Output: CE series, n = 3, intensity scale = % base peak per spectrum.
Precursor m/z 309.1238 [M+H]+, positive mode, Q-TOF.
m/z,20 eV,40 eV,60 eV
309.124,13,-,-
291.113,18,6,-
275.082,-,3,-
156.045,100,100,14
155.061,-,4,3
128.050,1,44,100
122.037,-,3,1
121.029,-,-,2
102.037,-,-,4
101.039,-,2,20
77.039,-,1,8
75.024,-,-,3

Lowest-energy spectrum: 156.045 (C10H6NO+) on top. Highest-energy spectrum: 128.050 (C9H6N+) on top.
{"fragments": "291.113 C18H15N2O2+, 156.045 C10H6NO+, 128.050 C9H6N+", "formula": "C18H16N2O3", "smiles": "C(=O)(Nc1ccc(OC)c(OC)c1)c1cccc2cccnc12"}
